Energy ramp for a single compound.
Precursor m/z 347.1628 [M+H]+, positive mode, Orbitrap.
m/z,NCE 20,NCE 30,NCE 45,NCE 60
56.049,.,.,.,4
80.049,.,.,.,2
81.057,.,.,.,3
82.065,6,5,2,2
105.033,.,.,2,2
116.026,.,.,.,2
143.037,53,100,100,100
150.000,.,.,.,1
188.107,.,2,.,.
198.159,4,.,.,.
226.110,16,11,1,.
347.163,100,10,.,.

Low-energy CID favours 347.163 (C18H24ClN4O+), whereas high-energy CID favours 143.037 (C6H8ClN2+).
{"fragments": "226.110 C11H17ClN3+; 143.037 C6H8ClN2+", "formula": "C18H23ClN4O", "smiles": "c1cccc(C(=O)NC2CCN(Cc3nn(C)c(C)c3Cl)CC2)c1"}
